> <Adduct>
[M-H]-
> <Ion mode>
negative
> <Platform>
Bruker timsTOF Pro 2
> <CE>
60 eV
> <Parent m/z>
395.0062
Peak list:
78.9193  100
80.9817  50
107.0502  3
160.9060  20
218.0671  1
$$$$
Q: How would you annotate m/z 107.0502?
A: C7H7O-
Q: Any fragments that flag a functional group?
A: 78.9193 = bromide
Q: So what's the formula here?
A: C16H17BrN2O3S
Q: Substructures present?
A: amide, methoxy, benzene ring, thiophene, aryl bromide
Q: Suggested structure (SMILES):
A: c1ccc(OC)cc1CNC(=O)C(C)NC(=O)c1ccc(Br)s1
Q: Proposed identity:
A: 2-[(5-bromothiophen-2-yl)formamido]-N-[(3-methoxyphenyl)methyl]propanamide
